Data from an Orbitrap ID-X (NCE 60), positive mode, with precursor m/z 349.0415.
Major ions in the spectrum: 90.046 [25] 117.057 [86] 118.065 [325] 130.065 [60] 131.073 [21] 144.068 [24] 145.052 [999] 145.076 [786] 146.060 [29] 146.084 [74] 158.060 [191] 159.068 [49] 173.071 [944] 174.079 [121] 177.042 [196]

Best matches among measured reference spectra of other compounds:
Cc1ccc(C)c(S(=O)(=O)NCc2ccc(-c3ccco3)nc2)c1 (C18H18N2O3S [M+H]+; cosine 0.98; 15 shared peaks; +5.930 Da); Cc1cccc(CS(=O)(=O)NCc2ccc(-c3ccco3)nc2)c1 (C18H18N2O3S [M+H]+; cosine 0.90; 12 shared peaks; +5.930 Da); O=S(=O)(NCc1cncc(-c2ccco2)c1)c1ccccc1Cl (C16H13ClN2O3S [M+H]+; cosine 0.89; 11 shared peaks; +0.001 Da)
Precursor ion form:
[M+H]+
Monoisotopic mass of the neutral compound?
348.0335
Possible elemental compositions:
C16H11Cl2FN4 (-0.7 ppm), C14H7ClF2N6O (+1.2 ppm), C16H13ClN2O3S (+2.0 ppm), C12H6F2N8OS (-3.2 ppm); 69 CHNOPSFCl formulas within 5 ppm
Best-fit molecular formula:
C16H13ClN2O3S
Which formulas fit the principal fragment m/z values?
173.071 C10H9N2O+, 145.076 C9H9N2+, 118.065 C8H8N+
Structure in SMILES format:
O=S(=O)(NCc1ccc(-c2ccoc2)nc1)c1ccccc1Cl
